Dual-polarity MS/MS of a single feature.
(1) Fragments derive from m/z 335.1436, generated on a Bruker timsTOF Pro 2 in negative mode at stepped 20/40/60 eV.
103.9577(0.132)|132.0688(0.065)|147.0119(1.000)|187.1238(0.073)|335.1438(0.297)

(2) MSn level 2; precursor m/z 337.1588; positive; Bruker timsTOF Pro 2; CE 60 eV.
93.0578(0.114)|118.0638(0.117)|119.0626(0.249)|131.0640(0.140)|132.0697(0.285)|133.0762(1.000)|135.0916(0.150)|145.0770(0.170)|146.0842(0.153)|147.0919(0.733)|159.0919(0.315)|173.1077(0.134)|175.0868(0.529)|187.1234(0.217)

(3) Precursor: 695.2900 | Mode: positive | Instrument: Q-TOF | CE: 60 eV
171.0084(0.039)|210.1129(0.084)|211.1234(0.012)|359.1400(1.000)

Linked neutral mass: 336.1509 from 335.1436 as [M-H]-, 336.1515 from 337.1588 as [M+H]+, 336.1504 from 695.2900 as [2M+Na]+
{"formula": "C17H24N2O3S", "fragments": "from the [M-H]- precursor, 187.1238 C12H15N2-; 147.0119 C5H7O3S-; 103.9577 C2O3S-", "smiles": "CCCS(=O)(=O)CC(=O)N1CCN(CC2CC2)c2ccccc21", "name": "1-[4-(cyclopropylmethyl)-1,2,3,4-tetrahydroquinoxalin-1-yl]-2-(propane-1-sulfonyl)ethan-1-one"}
